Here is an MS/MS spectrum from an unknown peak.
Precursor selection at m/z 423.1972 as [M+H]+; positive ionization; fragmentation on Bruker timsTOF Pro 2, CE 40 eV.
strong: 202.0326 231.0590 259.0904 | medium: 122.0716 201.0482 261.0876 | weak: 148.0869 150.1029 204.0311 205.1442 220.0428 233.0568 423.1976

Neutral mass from [M+H]+: 423.1972 - 1.0073 = 422.1899 Da.
Candidates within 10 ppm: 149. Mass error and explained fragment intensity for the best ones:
C18H29ClF2N4O3 +0.7 ppm, 97%
C12H27N10O5P -1.0 ppm, 97%
C20H31N4O2PS -1.4 ppm, 100%
C21H31ClN4OS -1.9 ppm, 100%
C22H26N6OS +2.5 ppm, 100%
Tied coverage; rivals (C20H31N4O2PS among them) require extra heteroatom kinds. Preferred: C22H26N6OS, +2.5 ppm, RDBE 13.
Main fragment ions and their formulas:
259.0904 C14H15N2OS+, loss of C8H12N4
231.0590 C12H11N2OS+, loss of C10H16N4
202.0326 C11H8NOS+, loss of C11H19N5
201.0482 C11H9N2S+, loss of C11H18N4O
122.0716 C6H8N3+, loss of C16H19N3OS
Substructures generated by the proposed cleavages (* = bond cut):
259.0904 *CCCNC(=O)c1csc(Cc2ccccc2)n1
231.0590 *CNC(=O)c1csc(Cc2ccccc2)n1
202.0326 *C(=O)c1csc(Cc2ccccc2)n1
Verdict: 2-benzyl-N-{3-[4-(pyrimidin-2-yl)piperazin-1-yl]propyl}-1,3-thiazole-4-carboxamide, formula C22H26N6OS, SMILES O=C(NCCCN1CCN(c2ncccn2)CC1)c1csc(Cc2ccccc2)n1.
